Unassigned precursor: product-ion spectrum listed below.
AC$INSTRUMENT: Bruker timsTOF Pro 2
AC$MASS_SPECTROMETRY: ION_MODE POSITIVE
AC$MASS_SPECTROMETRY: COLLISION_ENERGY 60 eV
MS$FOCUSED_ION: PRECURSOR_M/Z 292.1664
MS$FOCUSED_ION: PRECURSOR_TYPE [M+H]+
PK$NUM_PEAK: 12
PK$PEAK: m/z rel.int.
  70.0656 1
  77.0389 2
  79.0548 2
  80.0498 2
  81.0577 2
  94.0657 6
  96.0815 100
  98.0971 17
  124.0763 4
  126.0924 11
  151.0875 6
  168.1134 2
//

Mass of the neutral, [M+H]+ basis: 292.1664 - 1.0073 = 291.1591 Da
Formula: C15H21N3O3, +2.9 ppm, RDBE 7 (one of 15 candidates at 10 ppm).
My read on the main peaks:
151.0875 C8H11N2O+, loss of C7H11NO2
126.0924 C7H12NO+, loss of C8H10N2O2
98.0971 C6H12N+, loss of C9H10N2O3
96.0815 C6H10N+, loss of C9H12N2O3
94.0657 C6H8N+, loss of C9H14N2O3
Suggested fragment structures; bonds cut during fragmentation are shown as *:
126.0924 *C1CN2CCCC2CO1
98.0971 *CC1CCCN1C*
96.0815 *CC1CCCN1C*
94.0657 *CC1CCCN1C*
ID: C1CC2COC(c3noc(C4CC45CCOC5)n3)CN2C1  FORMULA: C15H21N3O3
Positional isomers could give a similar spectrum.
